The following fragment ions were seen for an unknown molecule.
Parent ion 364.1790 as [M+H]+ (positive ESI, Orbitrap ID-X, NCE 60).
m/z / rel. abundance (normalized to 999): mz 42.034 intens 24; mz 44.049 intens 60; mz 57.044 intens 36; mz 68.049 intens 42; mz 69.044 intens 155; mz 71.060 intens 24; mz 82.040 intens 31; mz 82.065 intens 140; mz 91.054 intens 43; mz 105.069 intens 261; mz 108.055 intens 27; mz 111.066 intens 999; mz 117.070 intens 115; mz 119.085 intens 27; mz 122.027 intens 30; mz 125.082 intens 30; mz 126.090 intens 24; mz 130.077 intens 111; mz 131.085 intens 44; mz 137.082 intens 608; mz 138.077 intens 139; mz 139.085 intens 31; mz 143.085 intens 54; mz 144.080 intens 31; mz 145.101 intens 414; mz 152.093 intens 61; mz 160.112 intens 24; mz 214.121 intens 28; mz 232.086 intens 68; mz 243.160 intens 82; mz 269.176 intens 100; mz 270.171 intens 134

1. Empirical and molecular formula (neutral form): C17H25N5O2S
2. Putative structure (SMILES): Cc1ccc(C2CCN(c3nnc(C(C)NS(C)(=O)=O)n3C)C2)cc1
3. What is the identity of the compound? N-(1-{4-methyl-5-[3-(4-methylphenyl)pyrrolidin-1-yl]-4H-1,2,4-triazol-3-yl}ethyl)methanesulfonamide
